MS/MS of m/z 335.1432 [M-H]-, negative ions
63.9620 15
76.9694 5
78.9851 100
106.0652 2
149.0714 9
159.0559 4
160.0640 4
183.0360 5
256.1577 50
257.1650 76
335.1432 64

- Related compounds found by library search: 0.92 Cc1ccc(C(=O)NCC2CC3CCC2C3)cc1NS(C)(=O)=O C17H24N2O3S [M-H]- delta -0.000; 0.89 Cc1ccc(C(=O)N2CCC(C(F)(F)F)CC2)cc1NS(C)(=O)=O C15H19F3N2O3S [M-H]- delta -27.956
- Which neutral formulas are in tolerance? C17H24N2O3S (-0.9 ppm), C17H21FN2O4 (+5.8 ppm), C9H20F4N6O3 (-8.4 ppm); 52 CHNOPSFCl formulas within 10 ppm
- What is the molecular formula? C17H24N2O3S
- Product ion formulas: 257.1650 C16H21N2O-, 256.1577 C16H20N2O-, 183.0360 C8H9NO2S-, 160.0640 C9H8N2O-, 149.0714 C8H9N2O-, 78.9851 CH3O2S-, 76.9694 CHO2S-, 63.9620 O2S-
- Assigned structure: Cc1ccc(C(=O)NC2CC23CCCCC3)cc1NS(C)(=O)=O
- Instrument: Bruker timsTOF Pro 2
- Collision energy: 40 eV
- CCS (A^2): 199.6
